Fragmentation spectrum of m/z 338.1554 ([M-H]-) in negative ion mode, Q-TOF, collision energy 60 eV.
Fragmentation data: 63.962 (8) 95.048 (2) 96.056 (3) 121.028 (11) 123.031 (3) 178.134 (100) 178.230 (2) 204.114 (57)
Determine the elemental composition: C16H25N3O3S
Q: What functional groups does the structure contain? amide, pyrazole
What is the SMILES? O=C(CC1CCS(=O)(=O)C1)Nc1cc(CC2CCCCC2)n[nH]1
